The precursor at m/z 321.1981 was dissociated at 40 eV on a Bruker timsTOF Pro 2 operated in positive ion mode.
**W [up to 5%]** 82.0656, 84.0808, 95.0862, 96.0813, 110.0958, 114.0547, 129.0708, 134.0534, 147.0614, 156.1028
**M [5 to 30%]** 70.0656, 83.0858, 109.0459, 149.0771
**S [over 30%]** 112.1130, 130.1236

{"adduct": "[M+H]+", "neutral_mass": "320.1900", "precursor_ion": "C18H26FN2O2+", "fragments": "149.0771 C10H10F+, 130.1236 C7H16NO+, 112.1130 C7H14N+, 109.0459 C7H6F+, 96.0813 C6H10N+, 95.0862 C7H11+, 83.0858 C6H11+, 70.0656 C4H8N+", "diagnostic_ions": "109.0459 = fluorobenzyl; 84.0808 = tetrahydropyridinium (piperidine type)", "formula": "C18H25FN2O2", "rdbe": "7", "groups": "alcohol, urea, benzene ring, piperidine, aryl fluoride", "smiles": "CC1(CO)CCN(C(=O)NC2CC(c3ccc(F)cc3)C2)CC1"}
